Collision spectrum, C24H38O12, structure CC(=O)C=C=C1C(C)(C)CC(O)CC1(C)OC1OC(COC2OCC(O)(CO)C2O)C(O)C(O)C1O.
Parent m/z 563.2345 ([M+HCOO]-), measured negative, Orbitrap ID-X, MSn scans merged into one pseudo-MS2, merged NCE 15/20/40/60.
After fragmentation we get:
+++ (>30%): 59.0136 [C2H3O2-] 71.0137 [C3H3O2-] 89.0243 [C3H5O3-] 101.0243 [C4H5O3-] 149.0453 [C5H9O5-] 311.0967 [C11H19O10-]. ++ (5-30%): 73.0293 [C3H5O2-] 99.0086 [C4H3O3-] 131.0348 [C5H7O4-] 191.0557 [C7H11O6-] 221.0658 [C8H13O7-] 293.0862 [C11H17O9-].
